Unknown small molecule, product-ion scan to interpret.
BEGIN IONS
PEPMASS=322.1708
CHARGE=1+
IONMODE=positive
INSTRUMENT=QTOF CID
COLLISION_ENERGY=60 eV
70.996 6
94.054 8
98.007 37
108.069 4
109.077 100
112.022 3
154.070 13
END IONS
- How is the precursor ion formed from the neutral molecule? [M+H]+
- Based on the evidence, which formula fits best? C15H23N5OS
- Report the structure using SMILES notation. CCc1cc(CNC(=O)NCc2csc(C(C)(C)C)n2)[nH]n1
